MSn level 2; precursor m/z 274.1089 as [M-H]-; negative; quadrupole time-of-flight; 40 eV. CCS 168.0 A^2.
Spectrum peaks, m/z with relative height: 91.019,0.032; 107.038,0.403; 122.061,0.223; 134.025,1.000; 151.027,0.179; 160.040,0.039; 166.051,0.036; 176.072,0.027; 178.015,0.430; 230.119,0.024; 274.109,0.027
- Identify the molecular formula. C15H17NO4
- Name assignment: 4-(cyclohex-3-ene-1-amido)-2-methoxybenzoic acid
- Tentative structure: COc1cc(NC(=O)C2CC=CCC2)ccc1C(=O)O
